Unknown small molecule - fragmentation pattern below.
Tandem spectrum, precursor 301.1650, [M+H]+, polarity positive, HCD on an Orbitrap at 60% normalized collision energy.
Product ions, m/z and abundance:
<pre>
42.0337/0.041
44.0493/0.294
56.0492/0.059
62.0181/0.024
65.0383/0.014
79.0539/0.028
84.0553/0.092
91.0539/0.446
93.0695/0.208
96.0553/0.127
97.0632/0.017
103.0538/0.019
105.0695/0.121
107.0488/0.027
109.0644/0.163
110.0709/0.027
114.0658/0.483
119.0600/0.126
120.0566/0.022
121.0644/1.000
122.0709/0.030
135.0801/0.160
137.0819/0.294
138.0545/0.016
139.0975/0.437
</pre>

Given [M+H]+, one obtains M = 301.1650 - 1.0073 = 300.1577 Da.
14 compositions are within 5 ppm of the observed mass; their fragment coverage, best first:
C9H17FN10O +2.1 ppm, 99%
C16H20N4O2 -3.0 ppm, 99%
C11H21ClN8 -0.2 ppm, 56%
C16H28OS2 -1.4 ppm, 52%
Candidate C16H20N4O2 preferred (-3.0 ppm, RDBE 9); candidates such as C9H17FN10O achieve the same coverage only with more heteroatom kinds.
Annotated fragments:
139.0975 C6H11N4+, loss of C10H10O2
137.0819 C6H9N4+, loss of C10H12O2
135.0801 C9H11O+, loss of C7H10N4O
121.0644 C8H9O+, loss of C8H12N4O
109.0644 C7H9O+, loss of C9H12N4O
96.0553 C4H6N3+, loss of C12H15NO2
93.0695 C7H9+, loss of C9H12N4O2
91.0539 C7H7+, loss of C9H14N4O2; benzyl/tropylium
44.0493 C2H6N+, loss of C14H15N3O2
What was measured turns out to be COc1ccccc1CCC(=O)N1CCn2c(C)nnc2C1, i.e. C16H20N4O2.
